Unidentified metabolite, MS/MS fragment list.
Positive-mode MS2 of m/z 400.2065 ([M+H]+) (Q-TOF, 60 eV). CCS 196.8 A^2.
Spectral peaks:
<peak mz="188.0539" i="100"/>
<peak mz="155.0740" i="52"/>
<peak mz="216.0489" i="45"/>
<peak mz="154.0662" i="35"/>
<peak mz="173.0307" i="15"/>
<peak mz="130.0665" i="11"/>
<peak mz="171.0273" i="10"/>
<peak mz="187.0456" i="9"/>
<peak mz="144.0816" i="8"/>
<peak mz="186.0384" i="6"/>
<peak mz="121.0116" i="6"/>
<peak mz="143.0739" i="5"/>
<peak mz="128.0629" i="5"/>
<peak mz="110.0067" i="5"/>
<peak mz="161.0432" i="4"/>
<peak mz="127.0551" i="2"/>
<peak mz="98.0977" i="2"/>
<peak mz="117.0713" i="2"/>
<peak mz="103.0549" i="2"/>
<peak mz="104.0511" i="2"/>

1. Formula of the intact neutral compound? C22H29N3O2S
2. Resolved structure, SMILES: CC(C)C(=O)NCC1CCCN(C(=O)c2c(-n3cccc3)sc3c2CCC3)C1
